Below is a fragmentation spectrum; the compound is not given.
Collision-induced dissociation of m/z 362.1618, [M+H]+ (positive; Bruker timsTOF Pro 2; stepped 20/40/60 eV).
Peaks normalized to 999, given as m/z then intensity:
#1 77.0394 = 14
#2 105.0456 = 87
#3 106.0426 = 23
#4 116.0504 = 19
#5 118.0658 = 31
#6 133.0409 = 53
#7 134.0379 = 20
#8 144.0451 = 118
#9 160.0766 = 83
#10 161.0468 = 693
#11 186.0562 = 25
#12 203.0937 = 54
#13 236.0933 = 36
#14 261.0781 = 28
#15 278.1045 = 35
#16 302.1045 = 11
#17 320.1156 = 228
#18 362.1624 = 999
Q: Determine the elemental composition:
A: C20H19N5O2
Q: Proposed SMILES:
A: Cc1onc(-c2ccccc2)c1C(=O)Nc1cnc2c(cnn2C(C)C)c1
